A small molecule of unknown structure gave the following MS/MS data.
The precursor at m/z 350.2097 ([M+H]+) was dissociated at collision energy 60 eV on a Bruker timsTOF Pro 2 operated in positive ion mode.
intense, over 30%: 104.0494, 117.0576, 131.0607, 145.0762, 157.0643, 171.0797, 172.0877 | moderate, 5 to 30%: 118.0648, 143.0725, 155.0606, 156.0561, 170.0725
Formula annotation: C19H23N7. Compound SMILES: Cn1cc(CNC2CCCN(c3cccnn3)C2)c(-c2ccncc2)n1. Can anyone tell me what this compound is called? N-{[1-methyl-3-(pyridin-4-yl)-1H-pyrazol-4-yl]methyl}-1-(pyridazin-3-yl)piperidin-3-amine.
